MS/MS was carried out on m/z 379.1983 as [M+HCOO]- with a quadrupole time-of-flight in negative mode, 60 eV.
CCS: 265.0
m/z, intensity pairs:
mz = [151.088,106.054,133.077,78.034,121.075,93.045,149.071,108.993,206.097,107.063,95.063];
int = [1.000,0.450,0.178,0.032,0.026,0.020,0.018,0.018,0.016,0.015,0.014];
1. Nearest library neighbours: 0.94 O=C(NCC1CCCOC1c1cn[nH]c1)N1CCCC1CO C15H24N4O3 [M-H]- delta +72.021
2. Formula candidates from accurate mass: C17H26N4O3 (-1.2 ppm), C16H30O7 (+2.8 ppm), C16H31ClN2O3 (-6.7 ppm), C13H22N10O (+6.9 ppm); 20 CHNOPSFCl formulas within 10 ppm
3. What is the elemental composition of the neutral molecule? C17H26N4O3
4. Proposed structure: O=C(NCC1CCCOC1c1cn[nH]c1)N1CCC2CCC(O)C21
